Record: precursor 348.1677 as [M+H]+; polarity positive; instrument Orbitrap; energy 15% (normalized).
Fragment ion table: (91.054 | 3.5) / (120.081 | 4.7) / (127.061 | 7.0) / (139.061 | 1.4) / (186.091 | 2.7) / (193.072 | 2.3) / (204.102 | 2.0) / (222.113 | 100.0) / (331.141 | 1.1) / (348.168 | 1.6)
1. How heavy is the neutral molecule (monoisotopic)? 347.1594
2. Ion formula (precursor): C16H22N5O4+
3. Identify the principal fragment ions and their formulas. 222.113 C12H16NO3+; 127.061 C4H7N4O+; 120.081 C8H10N+; 91.054 C7H7+
4. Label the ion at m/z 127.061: C4H7N4O+
5. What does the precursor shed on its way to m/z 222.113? C4H6N4O
6. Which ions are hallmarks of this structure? 91.054 = benzyl/tropylium
7. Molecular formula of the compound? C16H21N5O4
8. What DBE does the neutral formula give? 9
9. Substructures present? amide; alcohol; secondary amine; aniline nitrogen; benzene ring; imidazole
10. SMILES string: NC(=O)c1ncn(C2OC(CNCc3ccccc3)C(O)C2O)c1N
